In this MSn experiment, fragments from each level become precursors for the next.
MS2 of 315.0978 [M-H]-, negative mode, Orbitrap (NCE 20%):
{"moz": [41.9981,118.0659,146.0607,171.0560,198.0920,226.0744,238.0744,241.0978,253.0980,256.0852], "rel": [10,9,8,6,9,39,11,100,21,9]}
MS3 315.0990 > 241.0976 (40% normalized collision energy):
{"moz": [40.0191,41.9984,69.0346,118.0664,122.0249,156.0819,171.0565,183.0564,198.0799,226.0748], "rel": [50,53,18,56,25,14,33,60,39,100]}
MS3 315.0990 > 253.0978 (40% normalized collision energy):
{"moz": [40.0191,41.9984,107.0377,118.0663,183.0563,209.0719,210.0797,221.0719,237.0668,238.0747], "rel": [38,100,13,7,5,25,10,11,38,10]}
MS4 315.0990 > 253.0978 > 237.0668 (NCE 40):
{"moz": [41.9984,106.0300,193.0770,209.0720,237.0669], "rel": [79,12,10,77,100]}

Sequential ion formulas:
C16H15N2O5- -(C2H2O3)-> C14H13N2O2-
C16H15N2O5- -(CH2O3)-> C15H13N2O2- -(CH4)-> C14H9N2O2-
Formula	C16H16N2O5
Smiles	CC(NC(=O)c1noc2c1COCC2)(C(=O)O)c1ccccc1
